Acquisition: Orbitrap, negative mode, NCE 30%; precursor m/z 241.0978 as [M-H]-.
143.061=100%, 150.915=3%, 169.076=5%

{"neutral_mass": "242.1055", "candidate_formulas": "C9H15ClN6 (+1.7 ppm), C14H14N2O2 (-1.9 ppm), C6H16ClFN6O (-3.1 ppm), C9H14F4N2O (+3.5 ppm); 8 CHNOPSFCl formulas within 5 ppm", "formula": "C14H14N2O2", "fragments": "169.076 C11H9N2-; 143.061 C9H7N2-", "smiles": "O=C(O)C1CCC1n1cc(-c2ccccc2)cn1"}
